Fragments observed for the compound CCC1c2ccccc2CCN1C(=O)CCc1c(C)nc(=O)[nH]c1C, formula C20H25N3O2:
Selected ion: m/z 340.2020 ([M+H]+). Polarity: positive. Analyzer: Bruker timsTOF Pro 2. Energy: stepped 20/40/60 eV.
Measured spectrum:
117.0706 | 4 = C9H9+
137.0717 | 35 = C7H9N2O+
145.1020 | 10 = C11H13+
151.0875 | 4 = C8H11N2O+
160.1129 | 5 = C11H14N+
162.1287 | 5 = C11H16N+
179.0826 | 25 = C9H11N2O2+
340.2029 | 100 = C20H26N3O2+
